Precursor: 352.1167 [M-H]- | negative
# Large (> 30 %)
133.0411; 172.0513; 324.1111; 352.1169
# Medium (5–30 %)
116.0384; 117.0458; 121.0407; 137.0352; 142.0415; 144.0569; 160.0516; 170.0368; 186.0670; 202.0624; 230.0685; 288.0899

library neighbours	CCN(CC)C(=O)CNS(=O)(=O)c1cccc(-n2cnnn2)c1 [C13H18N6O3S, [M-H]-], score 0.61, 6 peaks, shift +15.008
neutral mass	353.1236
formula	C16H15N7O3
fragments	172.0513 C9H6N3O-; 137.0352 C6H5N2O2-; 133.0411 C7H5N2O-
smiles	O=C(NCCNc1ccccc1[N+](=O)[O-])c1cccc(-n2cnnn2)c1
name	N-{2-[(2-nitrophenyl)amino]ethyl}-3-(1H-1,2,3,4-tetrazol-1-yl)benzamide
instrument	Bruker timsTOF Pro 2
collision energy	20 eV
ccs	185.7
